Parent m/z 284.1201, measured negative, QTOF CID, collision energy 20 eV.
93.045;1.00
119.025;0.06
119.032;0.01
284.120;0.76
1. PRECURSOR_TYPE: [M-H]-
2. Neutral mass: 285.1277
3. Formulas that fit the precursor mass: C16H16FN3O (-1.3 ppm), C18H20ClN (-3.7 ppm), C15H21ClFNO (-7.7 ppm), C10H23NO6S (+9.7 ppm); 22 CHNOPSFCl formulas within 10 ppm
4. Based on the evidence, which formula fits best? C16H16FN3O
5. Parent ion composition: C16H15FN3O-
6. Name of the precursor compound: 3-(3-fluorophenyl)-N-(pyridin-3-yl)pyrrolidine-1-carboxamide
7. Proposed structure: O=C(Nc1cccnc1)N1CCC(c2cccc(F)c2)C1
